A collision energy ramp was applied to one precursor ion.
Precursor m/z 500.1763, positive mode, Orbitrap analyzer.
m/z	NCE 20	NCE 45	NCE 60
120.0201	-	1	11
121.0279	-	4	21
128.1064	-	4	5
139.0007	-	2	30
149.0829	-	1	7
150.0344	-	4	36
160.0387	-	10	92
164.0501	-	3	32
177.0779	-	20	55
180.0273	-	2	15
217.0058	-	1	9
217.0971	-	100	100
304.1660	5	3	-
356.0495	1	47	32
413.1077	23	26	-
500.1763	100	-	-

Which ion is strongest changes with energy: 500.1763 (C24H27FN5O4S+) at the low end, 217.0971 (C12H13N2O2+) at the high end.
1. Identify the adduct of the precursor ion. [M+H]+
2. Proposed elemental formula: C24H26FN5O4S
3. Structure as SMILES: O=C(NCCCN1CCOCC1)c1ccc(OCc2nnc(C(=O)Nc3ccccc3F)s2)cc1
4. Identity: N-(2-FLUOROPHENYL)-5-[(4-{[3-(MORPHOLIN-4-YL)PROPYL]CARBAMOYL}PHENOXY)METHYL]-1,3,4-THIADIAZOLE-2-CARBOXAMIDE
